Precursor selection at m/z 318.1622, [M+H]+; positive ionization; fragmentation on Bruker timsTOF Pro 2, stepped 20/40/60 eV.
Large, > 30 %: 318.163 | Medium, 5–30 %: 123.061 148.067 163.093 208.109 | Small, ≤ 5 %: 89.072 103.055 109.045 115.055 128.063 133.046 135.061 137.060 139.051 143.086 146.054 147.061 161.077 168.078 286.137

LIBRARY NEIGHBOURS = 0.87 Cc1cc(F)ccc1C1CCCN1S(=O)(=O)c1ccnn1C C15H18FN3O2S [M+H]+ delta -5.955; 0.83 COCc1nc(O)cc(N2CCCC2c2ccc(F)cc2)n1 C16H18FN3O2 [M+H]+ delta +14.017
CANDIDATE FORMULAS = C15H25FNO3P (-2.2 ppm), C17H20FN3O2 (+3.1 ppm), C14H24FN3O2S (-7.6 ppm); 32 CHNOPSFCl formulas within 10 ppm
FORMULA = C17H20FN3O2
SMILES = COCc1nc(O)cc(N2CCCC2c2ccc(F)cc2C)n1
